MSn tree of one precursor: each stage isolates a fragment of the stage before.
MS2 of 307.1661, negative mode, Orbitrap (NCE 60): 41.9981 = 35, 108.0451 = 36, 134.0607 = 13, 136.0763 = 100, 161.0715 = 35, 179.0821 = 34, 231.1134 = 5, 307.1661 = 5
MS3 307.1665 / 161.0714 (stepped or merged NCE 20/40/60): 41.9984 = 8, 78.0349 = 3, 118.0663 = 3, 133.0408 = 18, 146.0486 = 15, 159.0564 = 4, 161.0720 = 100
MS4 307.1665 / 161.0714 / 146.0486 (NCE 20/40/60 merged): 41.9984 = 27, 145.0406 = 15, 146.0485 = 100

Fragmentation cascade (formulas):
C16H23N2O4-, minus C7H14O3 gives C9H9N2O-, minus CH3 gives C8H6N2O-
{"adduct": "[M-H]-", "formula": "C16H24N2O4", "smiles": "CCc1[nH]c(=O)c(C(=O)NC2(CCO)CCOCC2)cc1C"}
